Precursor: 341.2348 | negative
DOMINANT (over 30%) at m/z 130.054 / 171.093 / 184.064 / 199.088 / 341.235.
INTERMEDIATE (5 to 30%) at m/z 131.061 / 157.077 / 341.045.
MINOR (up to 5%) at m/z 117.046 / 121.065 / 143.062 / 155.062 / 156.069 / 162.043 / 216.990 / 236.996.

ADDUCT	[M-H]-
CANDIDATE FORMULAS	C20H30N4O (+0.3 ppm), C15H30F4N4 (+4.1 ppm), C18H35N2O2P (-4.5 ppm); 9 CHNOPSFCl formulas within 5 ppm
FORMULA	C20H30N4O
SMILES	CN(C)CC1CCN(C(=O)C(C)(C)Cc2nc3ccccc3[nH]2)CC1
INSTRUMENT	Orbitrap ID-X, MSn scans merged into one pseudo-MS2
COLLISION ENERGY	stepped or merged NCE 20/40/45/60
